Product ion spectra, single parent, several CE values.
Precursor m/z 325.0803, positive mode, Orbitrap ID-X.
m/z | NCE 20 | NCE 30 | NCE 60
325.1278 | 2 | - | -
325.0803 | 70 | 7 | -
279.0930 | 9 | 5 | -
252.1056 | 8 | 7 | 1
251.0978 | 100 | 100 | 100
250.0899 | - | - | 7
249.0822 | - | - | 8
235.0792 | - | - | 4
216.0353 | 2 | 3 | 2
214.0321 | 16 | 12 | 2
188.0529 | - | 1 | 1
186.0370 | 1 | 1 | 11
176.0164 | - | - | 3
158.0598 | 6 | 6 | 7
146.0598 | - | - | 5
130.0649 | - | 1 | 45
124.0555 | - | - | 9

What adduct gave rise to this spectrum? [M+H]+
List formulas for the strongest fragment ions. 251.0978 C16H12FN2+; 214.0321 C12H8NOS+; 186.0370 C11H8NS+; 130.0649 C9H8N+
Determine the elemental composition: C18H13FN2OS
Annotated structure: O=C1CSC(c2ccc3ccccc3n2)N1c1ccc(F)cc1
